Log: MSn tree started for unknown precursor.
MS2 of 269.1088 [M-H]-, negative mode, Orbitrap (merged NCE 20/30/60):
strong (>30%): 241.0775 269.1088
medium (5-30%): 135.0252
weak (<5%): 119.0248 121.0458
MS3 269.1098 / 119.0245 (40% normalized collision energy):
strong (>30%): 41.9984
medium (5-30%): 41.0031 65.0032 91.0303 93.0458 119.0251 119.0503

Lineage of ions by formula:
C16H14FN2O-, minus C10H11F gives C6H3N2O-
{"formula": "C16H15FN2O", "smiles": "O=C(Nc1ccncc1)C1(c2ccc(F)cc2)CCC1"}
